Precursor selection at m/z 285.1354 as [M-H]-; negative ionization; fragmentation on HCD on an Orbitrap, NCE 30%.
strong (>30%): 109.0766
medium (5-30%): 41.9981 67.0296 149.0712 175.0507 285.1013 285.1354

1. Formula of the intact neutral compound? C15H18N4O2
2. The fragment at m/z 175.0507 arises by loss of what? C6H10N2
3. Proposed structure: Cc1ccc(C(N)=O)cc1NC(=O)c1cnn(C(C)C)c1
